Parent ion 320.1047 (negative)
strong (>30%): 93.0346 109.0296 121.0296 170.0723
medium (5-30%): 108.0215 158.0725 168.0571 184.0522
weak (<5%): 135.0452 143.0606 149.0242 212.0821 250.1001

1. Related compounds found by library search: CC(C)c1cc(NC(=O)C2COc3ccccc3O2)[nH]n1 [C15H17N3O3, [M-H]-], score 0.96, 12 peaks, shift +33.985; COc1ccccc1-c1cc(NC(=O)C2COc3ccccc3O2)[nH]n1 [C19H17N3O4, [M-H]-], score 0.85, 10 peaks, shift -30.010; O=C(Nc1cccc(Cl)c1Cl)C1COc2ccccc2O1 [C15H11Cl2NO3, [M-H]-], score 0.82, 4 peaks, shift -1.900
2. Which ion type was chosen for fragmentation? [M-H]-
3. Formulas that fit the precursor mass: C9H17FN7O3P (+1.6 ppm), C18H15N3O3 (+2.0 ppm), C9H22Cl2FN5O2 (-4.6 ppm), C8H21FN3O7P (+5.8 ppm); 51 CHNOPSFCl formulas within 10 ppm
4. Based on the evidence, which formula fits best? C18H15N3O3
5. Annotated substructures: amide; benzene ring; pyrazole
6. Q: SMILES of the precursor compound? O=C(Nc1cc(-c2ccccc2)n[nH]1)C1COc2ccccc2O1
7. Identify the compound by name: N-(3-phenyl-1H-pyrazol-5-yl)-2,3-dihydro-1,4-benzodioxine-2-carboxamide
8. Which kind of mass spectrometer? Bruker timsTOF Pro 2
9. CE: 40 eV
10. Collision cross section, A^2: 181.1
